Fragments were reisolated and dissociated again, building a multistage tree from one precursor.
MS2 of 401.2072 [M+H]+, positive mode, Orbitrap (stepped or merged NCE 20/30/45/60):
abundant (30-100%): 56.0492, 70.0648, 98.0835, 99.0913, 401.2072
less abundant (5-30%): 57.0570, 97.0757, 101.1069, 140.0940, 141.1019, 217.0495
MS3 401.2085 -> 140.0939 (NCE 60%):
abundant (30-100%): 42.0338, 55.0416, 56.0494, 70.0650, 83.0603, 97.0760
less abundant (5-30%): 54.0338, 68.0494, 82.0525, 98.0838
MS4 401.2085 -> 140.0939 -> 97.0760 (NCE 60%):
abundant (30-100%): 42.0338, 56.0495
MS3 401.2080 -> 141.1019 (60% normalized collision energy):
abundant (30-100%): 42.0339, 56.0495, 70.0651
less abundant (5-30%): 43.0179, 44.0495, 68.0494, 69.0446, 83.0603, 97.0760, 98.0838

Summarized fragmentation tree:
C22H29N2O5+ -(C15H17O4)-> C7H12N2O+ -(C2H3O)-> C5H9N2+
C22H29N2O5+ -(C15H16O4)-> C7H13N2O+
Formula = C22H28N2O5
Smiles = CN1CCN(C(=O)COc2cc3c(c4oc(=O)cc(C)c24)CCC(C)(C)O3)CC1
Name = 4,8,8-trimethyl-5-[2-(4-methyl-1-piperazinyl)-2-oxoethoxy]-9,10-dihydro-2H,8H-pyrano[2,3-f]chromen-2-one
